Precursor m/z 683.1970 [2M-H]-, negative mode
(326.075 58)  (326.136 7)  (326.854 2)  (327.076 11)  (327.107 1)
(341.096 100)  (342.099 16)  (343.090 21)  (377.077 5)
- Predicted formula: C18H18N2O3S
- Instrument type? Bruker timsTOF Pro 2
- CE: 20/40/60 eV combined
- CCS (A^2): 257.9
